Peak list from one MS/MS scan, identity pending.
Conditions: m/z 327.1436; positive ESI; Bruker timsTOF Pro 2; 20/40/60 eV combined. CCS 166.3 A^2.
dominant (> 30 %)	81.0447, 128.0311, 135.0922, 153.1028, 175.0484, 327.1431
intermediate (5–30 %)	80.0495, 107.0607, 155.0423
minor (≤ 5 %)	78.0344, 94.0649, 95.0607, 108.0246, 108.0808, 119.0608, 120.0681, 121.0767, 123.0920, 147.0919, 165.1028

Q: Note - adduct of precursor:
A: [M+H]+
Q: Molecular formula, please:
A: C15H17F3N4O
Q: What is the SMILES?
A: FC(F)(F)c1cccnc1NCC1CCCOC1c1ccn[nH]1
